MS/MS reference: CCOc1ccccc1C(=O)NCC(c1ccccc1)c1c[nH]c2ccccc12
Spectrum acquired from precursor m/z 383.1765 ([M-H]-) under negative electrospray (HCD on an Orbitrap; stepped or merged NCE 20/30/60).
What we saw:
LOW ABUNDANCE, <5%: [206.0958, 128.0495, 93.0338]
LESS ABUNDANT, 5-30%: [355.1427, 220.0750, 164.0703, 132.0443, 118.0289]
ABUNDANT, >30%: [383.1741, 205.0879, 136.0392, 41.9979]
